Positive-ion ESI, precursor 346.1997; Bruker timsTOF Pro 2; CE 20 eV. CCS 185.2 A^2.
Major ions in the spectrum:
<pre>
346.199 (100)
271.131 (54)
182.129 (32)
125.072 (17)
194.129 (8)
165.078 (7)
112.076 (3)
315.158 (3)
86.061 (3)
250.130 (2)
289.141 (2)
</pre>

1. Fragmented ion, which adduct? [M+H]+
2. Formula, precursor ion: C16H24N7O2+
3. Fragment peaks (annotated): 271.131 C13H15N6O+; 194.129 C10H16N3O+; 182.129 C9H16N3O+; 165.078 C7H9N4O+; 125.072 C6H9N2O+
4. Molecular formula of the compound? C16H23N7O2
5. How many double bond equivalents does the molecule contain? 9
6. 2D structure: CNC(=O)c1ccc(NCC2OCCN(C)C2c2ccnn2C)nn1
